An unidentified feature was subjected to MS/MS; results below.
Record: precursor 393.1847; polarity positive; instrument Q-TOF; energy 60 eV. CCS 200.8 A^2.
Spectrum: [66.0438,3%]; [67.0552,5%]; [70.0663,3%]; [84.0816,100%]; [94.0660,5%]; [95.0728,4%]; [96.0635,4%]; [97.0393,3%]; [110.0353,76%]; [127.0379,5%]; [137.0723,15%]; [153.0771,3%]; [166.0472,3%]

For [M+H]+ the neutral molecule weighs 393.1847 - 1.0073 = 392.1774.
104 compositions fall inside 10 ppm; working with C18H22F2N6O2 (+0.5 ppm; RDBE 10).
The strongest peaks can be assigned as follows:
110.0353 C4H4N3O+, loss of C14H19F2N3O
97.0393 C4H5N2O+, loss of C14H18F2N4O
84.0816 C5H10N+, loss of C13H13F2N5O2; tetrahydropyridinium (piperidine type)
70.0663 C4H8N+, loss of C14H15F2N5O2
67.0552 C5H7+, loss of C13H16F2N6O2
Fragmentation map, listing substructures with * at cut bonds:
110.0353 *C(=O)c1nnn(*)c1C
84.0816 *C1CCNCC1
70.0663 *CCNCC*
Note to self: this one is Cc1c(C(=O)N(C)CC(=O)Nc2cc(F)cc(F)c2)nnn1C1CCNCC1, C18H22F2N6O2.
